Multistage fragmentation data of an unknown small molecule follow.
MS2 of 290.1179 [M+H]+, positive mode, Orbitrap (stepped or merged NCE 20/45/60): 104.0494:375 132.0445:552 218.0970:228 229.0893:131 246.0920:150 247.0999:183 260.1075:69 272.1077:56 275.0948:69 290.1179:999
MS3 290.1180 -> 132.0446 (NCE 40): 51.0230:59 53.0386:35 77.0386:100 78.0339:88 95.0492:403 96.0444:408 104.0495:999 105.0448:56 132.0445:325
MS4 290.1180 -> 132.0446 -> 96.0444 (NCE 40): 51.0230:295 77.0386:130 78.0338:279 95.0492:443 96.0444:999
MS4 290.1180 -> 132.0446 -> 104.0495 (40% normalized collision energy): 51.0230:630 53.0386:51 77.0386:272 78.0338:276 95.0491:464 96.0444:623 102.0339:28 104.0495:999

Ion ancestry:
C19H16NO2+ -(C11H10O)-> C8H6NO+ -(C3)-> C5H6NO+
C19H16NO2+ -(C11H10O)-> C8H6NO+ -(CO)-> C7H6N+
FORMULA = C19H15NO2
SMILES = COc1ccc2cc(C(=O)C=Cc3cccnc3)ccc2c1
